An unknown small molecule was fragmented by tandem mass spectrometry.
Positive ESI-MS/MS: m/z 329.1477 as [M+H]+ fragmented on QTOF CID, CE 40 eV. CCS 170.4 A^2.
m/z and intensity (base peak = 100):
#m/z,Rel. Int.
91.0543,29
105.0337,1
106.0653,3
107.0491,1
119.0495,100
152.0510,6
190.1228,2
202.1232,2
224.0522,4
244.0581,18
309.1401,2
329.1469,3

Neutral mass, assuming [M+H]+: 329.1477 - 1.0073 = 328.1404 Da.
formula_candidates=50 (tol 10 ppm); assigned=C16H19F3N2O2; error=+1.7 ppm; rdbe=7
Top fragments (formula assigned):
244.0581 C11H9F3NO2+, loss of piperidine (C5H11N)
224.0522 C11H8F2NO2+, loss of C5H12FN
119.0495 C8H7O+, loss of C8H13F3N2O
91.0543 C7H7+, loss of C9H13F3N2O2; benzyl/tropylium
Annotation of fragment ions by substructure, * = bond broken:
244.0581 *C(=O)c1cccc(CNC(=O)CC(F)(F)F)c1
119.0495 *Cc1cccc(C(*)=O)c1
91.0543 *Cc1cccc(*)c1
These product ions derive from O=C(CC(F)(F)F)NCc1cccc(C(=O)N2CCCCC2)c1, molecular formula C16H19F3N2O2.
